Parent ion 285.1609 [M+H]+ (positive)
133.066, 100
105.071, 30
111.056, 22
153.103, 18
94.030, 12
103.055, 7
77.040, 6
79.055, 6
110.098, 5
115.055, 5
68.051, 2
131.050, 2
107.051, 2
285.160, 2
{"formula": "C17H20N2O2", "diagnostic_ions": "77.040 = phenyl", "groups": "amide; phenol; benzene ring", "smiles": "C1Cc2c(O)cccc2C1NC(=O)c1cccn1C(C)C", "instrument": "Bruker timsTOF Pro 2", "collision_energy": "stepped 20/40/60 eV", "ccs": "169.2"}
